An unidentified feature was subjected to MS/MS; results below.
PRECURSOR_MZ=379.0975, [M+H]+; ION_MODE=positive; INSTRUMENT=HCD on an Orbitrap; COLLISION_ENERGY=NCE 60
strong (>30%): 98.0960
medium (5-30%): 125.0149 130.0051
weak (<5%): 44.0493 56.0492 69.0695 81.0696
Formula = C19H20Cl2N2O2
Smiles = O=C(Cc1ccccc1Cl)N1CCC(COc2ccncc2Cl)CC1
